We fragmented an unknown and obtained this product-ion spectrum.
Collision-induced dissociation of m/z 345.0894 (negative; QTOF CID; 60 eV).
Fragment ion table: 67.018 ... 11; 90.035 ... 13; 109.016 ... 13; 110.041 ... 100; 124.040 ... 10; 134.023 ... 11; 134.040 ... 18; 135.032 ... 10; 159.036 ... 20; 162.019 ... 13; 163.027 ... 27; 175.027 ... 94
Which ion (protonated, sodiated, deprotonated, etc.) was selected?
[M-H]-
What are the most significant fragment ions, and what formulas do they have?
175.027 C9H5NO3-; 163.027 C8H5NO3-; 162.019 C8H4NO3-; 159.036 C9H4FN2-; 134.040 C8H5FN-; 134.023 C7H4NO2-; 110.041 C6H5FN-; 90.035 C6H4N-
Ion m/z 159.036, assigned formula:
C9H4FN2-
Loss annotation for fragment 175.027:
C8H9FNO2
What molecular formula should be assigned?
C17H15FN2O5
From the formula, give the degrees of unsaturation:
11
Assigned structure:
CN(C(=O)c1ccc(C(=O)O)o1)C1CCN(c2ccccc2F)C1=O
Name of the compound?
5-{[1-(2-fluorophenyl)-2-oxopyrrolidin-3-yl](methyl)carbamoyl}furan-2-carboxylic acid
